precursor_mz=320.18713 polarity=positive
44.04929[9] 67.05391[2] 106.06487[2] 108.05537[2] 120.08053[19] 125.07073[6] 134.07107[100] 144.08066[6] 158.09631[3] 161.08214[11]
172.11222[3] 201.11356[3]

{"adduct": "[M+H]+", "neutral_mass": "319.1797", "formula": "C19H21N5", "precursor_ion": "C19H22N5+", "smiles": "C1CN(c2cc(C)nc(C)n2)CCN1c1nccc2ccccc12", "name": "1-[4-(2,6-Dimethylpyrimidin-4-yl)piperazin-1-yl]isoquinoline", "instrument": "Orbitrap ID-X", "collision_energy": "NCE 60%"}
